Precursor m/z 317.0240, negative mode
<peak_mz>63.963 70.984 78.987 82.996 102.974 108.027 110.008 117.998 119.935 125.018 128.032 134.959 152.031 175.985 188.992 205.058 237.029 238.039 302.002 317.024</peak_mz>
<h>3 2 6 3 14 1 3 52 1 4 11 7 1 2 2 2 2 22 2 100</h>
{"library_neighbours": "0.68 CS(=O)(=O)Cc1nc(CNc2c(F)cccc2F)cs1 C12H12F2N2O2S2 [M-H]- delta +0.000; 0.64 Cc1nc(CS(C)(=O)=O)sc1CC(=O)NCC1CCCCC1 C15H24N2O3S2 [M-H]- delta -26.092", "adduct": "[M-H]-", "neutral_mass": "318.0308", "formula": "C12H12F2N2O2S2", "groups": "sulfone; aniline nitrogen; benzene ring; thiazole; aryl fluoride", "smiles": "CS(=O)(=O)Cc1nc(CNc2ccc(F)c(F)c2)cs1", "name": "3,4-difluoro-N-{[2-(methanesulfonylmethyl)-1,3-thiazol-4-yl]methyl}aniline", "instrument": "Bruker timsTOF Pro 2", "collision_energy": "stepped 20/40/60 eV", "ccs": "171.4"}
